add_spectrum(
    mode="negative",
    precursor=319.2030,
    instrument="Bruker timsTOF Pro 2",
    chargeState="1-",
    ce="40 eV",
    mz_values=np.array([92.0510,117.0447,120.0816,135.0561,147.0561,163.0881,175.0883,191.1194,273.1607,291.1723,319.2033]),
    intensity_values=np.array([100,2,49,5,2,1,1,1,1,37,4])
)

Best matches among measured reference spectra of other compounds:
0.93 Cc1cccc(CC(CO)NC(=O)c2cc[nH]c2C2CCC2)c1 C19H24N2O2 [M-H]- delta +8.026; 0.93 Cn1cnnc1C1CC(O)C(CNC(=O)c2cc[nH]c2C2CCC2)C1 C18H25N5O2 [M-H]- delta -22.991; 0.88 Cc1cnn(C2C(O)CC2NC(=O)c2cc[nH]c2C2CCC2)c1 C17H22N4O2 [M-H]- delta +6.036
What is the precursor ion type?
[M-H]-
Possible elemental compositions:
C18H28N2O3 (+0.9 ppm), C16H33O4P (-4.3 ppm), C14H24N8O (+9.3 ppm); 15 CHNOPSFCl formulas within 10 ppm
Empirical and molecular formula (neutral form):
C18H28N2O3
Structure, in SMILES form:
O1CCC(O)(C(C)(C)CNC(=O)c2cc[nH]c2C2CCC2)CC1
State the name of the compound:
2-cyclobutyl-N-[2-(4-hydroxyoxan-4-yl)-2-methylpropyl]-1H-pyrrole-3-carboxamide
